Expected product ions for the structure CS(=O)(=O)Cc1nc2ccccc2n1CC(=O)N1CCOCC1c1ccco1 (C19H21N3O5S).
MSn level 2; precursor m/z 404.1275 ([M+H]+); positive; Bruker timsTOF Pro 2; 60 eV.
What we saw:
BIG PEAKS (above 30% of base peak) | 146.0841 [C9H10N2+],145.0765 [C9H9N2+],131.0609 [C8H7N2+]
MID-SIZE PEAKS (5-30%) | 202.0982 [C11H12N3O+],183.0920,173.0713 [C10H9N2O+],133.0760 [C8H9N2+],104.0501 [C7H6N+]
SMALL PEAKS (below 5%) | 152.0713 [C8H10NO2+],134.0606 [C8H8NO+],105.0573 [C7H7N+],81.0342 [C5H5O+]
Ion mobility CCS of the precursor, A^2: 191.7
